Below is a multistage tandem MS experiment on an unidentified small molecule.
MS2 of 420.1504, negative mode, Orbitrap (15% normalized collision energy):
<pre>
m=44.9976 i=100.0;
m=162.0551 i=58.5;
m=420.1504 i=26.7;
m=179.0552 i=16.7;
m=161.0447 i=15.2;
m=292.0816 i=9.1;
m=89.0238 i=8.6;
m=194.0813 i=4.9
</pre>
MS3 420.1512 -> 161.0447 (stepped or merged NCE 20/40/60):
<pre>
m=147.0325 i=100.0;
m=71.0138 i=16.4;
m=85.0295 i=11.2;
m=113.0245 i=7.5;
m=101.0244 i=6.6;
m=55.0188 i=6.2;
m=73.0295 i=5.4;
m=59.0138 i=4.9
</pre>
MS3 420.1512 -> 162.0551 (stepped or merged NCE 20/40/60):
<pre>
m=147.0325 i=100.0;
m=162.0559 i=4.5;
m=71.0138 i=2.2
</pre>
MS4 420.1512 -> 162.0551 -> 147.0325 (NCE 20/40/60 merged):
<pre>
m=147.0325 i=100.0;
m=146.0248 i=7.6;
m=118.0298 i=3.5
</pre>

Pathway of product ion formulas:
C17H26NO11- -(C11H17NO6)-> C6H9O5-
C17H26NO11- -(C8H18O9)-> C9H8NO2- -(CH3)-> C8H5NO2-
1. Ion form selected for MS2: [M+HCOO]-
2. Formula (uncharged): C16H25NO9
3. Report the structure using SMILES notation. COC1CC(OC2OC(CO)C(O)C(O)C2O)C(=CC#N)C(O)C1OC
4. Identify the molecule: Simmondsin
